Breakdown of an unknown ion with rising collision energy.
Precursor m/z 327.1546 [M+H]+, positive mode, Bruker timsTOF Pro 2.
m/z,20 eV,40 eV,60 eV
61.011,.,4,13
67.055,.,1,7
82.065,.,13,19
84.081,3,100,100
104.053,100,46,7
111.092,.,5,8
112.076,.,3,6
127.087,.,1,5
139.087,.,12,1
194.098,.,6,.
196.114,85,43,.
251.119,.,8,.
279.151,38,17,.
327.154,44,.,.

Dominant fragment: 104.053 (C4H10NS+) at low energy, 84.081 (C5H10N+) at high energy.
Major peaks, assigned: 279.151 C15H20FN2O2+; 196.114 C11H15FNO+; 139.087 C7H11N2O+; 104.053 C4H10NS+; 84.081 C5H10N+; 82.065 C5H8N+; 61.011 C2H5S+. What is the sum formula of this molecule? C16H23FN2O2S. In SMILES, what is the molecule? CSCCC(N)C(=O)N1CCC(Oc2ccc(F)cc2)CC1.
